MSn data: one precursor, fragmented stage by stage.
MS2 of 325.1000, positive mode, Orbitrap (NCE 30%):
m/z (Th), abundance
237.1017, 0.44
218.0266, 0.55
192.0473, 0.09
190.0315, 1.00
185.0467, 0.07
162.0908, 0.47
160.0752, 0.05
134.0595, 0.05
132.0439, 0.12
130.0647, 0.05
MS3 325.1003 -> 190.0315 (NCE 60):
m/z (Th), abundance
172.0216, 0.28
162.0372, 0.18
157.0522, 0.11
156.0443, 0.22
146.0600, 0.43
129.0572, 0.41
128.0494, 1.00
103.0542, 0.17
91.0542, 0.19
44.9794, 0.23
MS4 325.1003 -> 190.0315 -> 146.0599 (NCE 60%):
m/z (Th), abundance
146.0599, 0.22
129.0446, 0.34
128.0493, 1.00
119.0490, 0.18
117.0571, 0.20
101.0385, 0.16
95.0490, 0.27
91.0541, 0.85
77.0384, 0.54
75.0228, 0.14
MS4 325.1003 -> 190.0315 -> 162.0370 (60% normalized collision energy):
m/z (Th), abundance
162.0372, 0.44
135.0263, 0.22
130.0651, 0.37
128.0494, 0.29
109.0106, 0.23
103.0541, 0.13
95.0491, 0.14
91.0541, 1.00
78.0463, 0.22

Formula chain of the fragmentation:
C18H17N2O2S+ -(C8H9NO)-> C10H8NOS+ -(CS)-> C9H8NO+
C18H17N2O2S+ -(C8H9NO)-> C10H8NOS+ -(CO)-> C9H8NS+
Q: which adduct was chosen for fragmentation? [M+H]+
What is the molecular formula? C18H16N2O2S
Annotation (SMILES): Cc1ccc(N2C(=O)CCSC23C(=O)Nc2ccccc23)cc1
Compound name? 2,4'-dioxo-3'-(4-methylphenyl)-spiro[indoline-3,2'-[1,3]-thiazinane]
